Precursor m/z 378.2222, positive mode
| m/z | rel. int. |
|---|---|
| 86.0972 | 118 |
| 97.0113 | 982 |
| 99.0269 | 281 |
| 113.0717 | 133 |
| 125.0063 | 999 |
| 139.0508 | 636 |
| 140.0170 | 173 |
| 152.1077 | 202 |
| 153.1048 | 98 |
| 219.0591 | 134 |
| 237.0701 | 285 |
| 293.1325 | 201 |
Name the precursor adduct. [M+H]+
Candidate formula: C20H31N3O2S
Structure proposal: CC(C)(C)C1NC(=O)CCC1NC(=O)c1ccc(CN2CCCCC2)s1
Instrument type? Bruker timsTOF Pro 2
Collision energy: 40 eV
Collision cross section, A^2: 187.8
